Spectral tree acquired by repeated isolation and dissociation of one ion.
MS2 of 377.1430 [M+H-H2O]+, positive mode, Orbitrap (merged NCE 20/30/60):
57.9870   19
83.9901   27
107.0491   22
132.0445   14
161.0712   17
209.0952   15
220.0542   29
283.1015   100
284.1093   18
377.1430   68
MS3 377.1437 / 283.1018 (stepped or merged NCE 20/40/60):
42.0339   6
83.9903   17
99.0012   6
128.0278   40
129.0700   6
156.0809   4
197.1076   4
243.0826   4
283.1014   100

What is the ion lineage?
C21H21N4OS+, minus C6H6O gives C15H15N4S+
Question: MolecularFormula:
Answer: C21H22N4O2S
Question: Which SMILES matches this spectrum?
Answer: Nn1c(COc2ccccc2)nnc1SCC(=O)c1ccc2c(c1)CCCC2
